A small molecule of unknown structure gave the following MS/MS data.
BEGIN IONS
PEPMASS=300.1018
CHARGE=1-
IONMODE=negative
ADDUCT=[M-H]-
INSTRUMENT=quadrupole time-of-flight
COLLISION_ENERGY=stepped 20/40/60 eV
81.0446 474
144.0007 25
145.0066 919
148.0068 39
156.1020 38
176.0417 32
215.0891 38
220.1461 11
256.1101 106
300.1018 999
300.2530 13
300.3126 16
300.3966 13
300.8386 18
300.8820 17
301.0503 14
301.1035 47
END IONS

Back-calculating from [M-H]-, 300.1018 + 1.0073 yields a neutral mass of 301.1091 Da.
Accurate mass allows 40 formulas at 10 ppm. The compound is C12H19N3O4S (-1.8 ppm, 5 rings plus double bonds).
Consistent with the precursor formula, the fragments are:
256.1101 C11H18N3O2S-, loss of carbon dioxide (CO2)
156.1020 C8H14NO2-, loss of C4H4N2O2S
148.0068 C4H6NO3S-, loss of C8H12N2O
145.0066 C4H5N2O2S-, loss of C8H13NO2
81.0446 C4H5N2-, loss of C8H13NO4S
Pieces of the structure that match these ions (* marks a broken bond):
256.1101 *C1CCCCCCN1S(=O)(=O)c1cn[nH]c1C
156.1020 *N1CCCCCCC1C(=O)O
145.0066 *S(=O)(=O)c1cn[nH]c1C
81.0446 *c1cn[nH]c1C
Identity: 1-[(5-methyl-1H-pyrazol-4-yl)sulfonyl]azocane-2-carboxylic acid, C12H19N3O4S, structure Cc1[nH]ncc1S(=O)(=O)N1CCCCCCC1C(=O)O.
Can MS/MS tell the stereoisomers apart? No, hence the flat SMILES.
